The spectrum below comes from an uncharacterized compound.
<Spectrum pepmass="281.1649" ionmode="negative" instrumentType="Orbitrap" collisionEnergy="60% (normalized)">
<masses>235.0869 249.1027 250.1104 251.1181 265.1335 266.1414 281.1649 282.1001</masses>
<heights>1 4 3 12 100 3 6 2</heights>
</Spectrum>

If [M-H]- is correct, the neutral compound is 281.1649 + 1.0073 = 282.1722 Da.
Even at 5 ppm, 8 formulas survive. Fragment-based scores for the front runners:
C8H20F2N8O -2.3 ppm, 95%
C18H22N2O -3.7 ppm, 95%
C10H24ClFN6 -4.7 ppm, 95%
Tie-break: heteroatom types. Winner C18H22N2O (-3.7 ppm, RDBE 9); runner-up C8H20F2N8O needs more element kinds.
The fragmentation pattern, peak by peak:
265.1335 C17H17N2O-, loss of CH4
251.1181 C16H15N2O-, loss of C2H6
What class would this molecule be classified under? Benzenoids > Benzene and substituted derivatives > Phenylpropanes
The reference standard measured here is Malonoben, C18H22N2O, CC(C)(C)c1cc(C=C(C#N)C#N)cc(C(C)(C)C)c1O.
